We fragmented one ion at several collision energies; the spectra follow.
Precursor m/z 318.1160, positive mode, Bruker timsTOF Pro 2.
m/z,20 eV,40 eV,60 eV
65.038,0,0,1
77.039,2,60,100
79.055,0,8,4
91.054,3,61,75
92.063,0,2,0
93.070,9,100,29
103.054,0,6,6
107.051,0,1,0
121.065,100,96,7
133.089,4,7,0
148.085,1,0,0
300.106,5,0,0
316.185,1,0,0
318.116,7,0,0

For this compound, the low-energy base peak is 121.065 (C8H9O+) and the high-energy base peak is 77.039 (C6H5+).
1. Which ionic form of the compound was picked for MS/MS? [M+H]+
2. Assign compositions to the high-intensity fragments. 121.065 C8H9O+; 93.070 C7H9+; 91.054 C7H7+; 77.039 C6H5+
3. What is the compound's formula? C17H19NO3S
4. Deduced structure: CN(Cc1ccc(CO)cc1)C1CS(=O)(=O)c2ccccc21
5. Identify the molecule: 3-({[4-(hydroxymethyl)phenyl]methyl}(methyl)amino)-2,3-dihydro-1lambda6-benzothiophene-1,1-dione
